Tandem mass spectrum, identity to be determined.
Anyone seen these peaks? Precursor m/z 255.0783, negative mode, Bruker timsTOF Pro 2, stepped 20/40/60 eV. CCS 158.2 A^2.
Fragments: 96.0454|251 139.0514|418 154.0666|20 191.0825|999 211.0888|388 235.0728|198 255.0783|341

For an [M-H]- ion, the uncharged species has mass 255.0783 + 1.0073 = 256.0856 Da.
Taking C11H13FN2O4 from the 26 candidates at 10 ppm (-1.4 ppm error, RDBE 6).
Proposed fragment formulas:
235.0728 C11H11N2O4-, loss of hydrogen fluoride (FH)
211.0888 C10H12FN2O2-, loss of carbon dioxide (CO2)
191.0825 C10H11N2O2-, loss of CHFO2
139.0514 C6H7N2O2-, loss of C5H5FO2
96.0454 C5H6NO-, loss of C6H6FNO3
Structural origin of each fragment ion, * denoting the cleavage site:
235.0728 *C1(C(=O)O)CCN(C(=O)c2c(C)noc2C)C1
211.0888 *C1(F)CCN(C(=O)c2c(C)noc2C)C1
191.0825 *C1(*)CCN(C(=O)c2c(C)noc2C)C1
139.0514 *N(*)C(=O)c1c(C)noc1C
The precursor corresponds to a C11H13FN2O4 species with structure Cc1noc(C)c1C(=O)N1CCC(F)(C(=O)O)C1.
